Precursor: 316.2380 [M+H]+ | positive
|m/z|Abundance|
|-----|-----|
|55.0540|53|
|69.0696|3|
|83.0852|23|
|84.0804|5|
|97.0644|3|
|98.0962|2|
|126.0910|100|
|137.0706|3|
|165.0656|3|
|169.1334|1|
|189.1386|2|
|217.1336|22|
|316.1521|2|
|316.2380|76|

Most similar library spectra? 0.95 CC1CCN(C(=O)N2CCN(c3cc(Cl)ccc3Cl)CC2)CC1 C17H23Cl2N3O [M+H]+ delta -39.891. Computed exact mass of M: 315.2311. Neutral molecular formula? C19H29N3O. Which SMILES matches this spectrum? Cc1cccc(N2CCN(C(=O)N3CCC(C)CC3)CC2)c1C. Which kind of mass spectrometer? Orbitrap ID-X. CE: merged NCE 20/30/60.
